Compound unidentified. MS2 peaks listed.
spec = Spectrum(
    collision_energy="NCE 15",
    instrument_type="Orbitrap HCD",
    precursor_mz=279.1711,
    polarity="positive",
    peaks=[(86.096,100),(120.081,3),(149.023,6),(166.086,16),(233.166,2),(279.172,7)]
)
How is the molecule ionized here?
[M+H]+
What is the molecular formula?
C15H22N2O3
Substructures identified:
carboxylic acid, amide, primary amine, benzene ring
Which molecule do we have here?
H-leu-phe-oh
Elucidated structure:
CC(C)CC(N)C(=O)NC(Cc1ccccc1)C(=O)O
